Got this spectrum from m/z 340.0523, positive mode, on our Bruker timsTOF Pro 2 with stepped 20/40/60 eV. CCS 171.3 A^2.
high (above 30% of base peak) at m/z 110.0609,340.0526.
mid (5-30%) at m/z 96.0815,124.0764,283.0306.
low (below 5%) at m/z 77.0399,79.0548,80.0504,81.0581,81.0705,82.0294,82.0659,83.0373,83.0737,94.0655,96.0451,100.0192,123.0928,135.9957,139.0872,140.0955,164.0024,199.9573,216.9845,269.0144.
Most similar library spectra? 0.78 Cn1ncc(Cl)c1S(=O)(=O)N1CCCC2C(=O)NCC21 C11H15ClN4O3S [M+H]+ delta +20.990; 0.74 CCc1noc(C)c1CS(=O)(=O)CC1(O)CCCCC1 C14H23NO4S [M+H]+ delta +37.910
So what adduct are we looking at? [M+H]+
Formula: C14H14ClN3O3S
What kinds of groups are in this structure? lactam; nitrile; sulfonamide; benzene ring; piperidine; aryl chloride
Compound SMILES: N#Cc1c(Cl)cccc1S(=O)(=O)N1CCCC2C(=O)NCC21
